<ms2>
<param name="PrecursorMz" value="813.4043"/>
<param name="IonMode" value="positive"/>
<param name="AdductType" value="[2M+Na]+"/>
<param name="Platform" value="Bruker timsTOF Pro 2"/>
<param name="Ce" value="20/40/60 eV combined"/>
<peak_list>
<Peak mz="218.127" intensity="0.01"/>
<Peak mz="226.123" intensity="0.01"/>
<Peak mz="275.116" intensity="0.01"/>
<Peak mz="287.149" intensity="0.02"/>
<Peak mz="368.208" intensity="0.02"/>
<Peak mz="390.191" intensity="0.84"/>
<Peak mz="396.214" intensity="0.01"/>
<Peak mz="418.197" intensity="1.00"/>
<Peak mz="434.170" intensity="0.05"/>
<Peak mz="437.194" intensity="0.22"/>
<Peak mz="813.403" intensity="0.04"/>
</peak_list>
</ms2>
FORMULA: C20H25N7O2
FRAGMENTS: 418.197 C20H25N7NaO2+
GROUPS: amide; benzene ring; piperidine
NAME: 2-(5-phenyl-2H-1,2,3,4-tetrazol-2-yl)-1-{4-[5-(propan-2-yl)-1,2,4-oxadiazol-3-yl]piperidin-1-yl}propan-1-one
SMILES: CC(C)c1nc(C2CCN(C(=O)C(C)n3nnc(-c4ccccc4)n3)CC2)no1
